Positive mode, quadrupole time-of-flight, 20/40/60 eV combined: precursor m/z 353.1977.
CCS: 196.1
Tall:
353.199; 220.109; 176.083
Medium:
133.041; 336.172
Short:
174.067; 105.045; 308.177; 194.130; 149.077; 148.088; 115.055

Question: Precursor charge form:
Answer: [M+H]+
Question: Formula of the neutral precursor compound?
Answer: C20H24N4O2
Question: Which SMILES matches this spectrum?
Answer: Cc1nc(N2CCOCC2)ccc1NC(=O)C1(N)Cc2ccccc2C1
